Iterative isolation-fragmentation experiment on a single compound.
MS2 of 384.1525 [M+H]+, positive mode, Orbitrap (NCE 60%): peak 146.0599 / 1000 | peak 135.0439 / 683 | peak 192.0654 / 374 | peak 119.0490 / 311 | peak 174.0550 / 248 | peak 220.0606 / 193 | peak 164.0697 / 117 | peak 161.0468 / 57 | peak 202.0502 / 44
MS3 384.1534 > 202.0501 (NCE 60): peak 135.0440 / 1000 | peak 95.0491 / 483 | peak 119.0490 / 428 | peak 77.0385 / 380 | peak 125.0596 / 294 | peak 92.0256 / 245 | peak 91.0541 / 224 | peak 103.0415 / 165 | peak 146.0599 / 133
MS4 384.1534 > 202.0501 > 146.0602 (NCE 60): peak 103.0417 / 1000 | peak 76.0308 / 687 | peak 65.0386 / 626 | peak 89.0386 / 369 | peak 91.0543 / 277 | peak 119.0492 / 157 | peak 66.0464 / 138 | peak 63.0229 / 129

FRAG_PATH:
C18H21F3N3O3+ -(C7H13F3N2)-> C11H8NO3+ -(C2O2)-> C9H8NO+
Molecular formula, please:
C18H20F3N3O3
SMILES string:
COc1ccc(-c2ocnc2C(=O)NCC2CCN(CC(F)(F)F)C2)cc1
